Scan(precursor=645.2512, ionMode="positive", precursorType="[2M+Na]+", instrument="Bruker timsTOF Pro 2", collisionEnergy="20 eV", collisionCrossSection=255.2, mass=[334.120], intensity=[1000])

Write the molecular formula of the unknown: C14H21N3O3S
Report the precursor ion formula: C28H42N6NaO6S2+
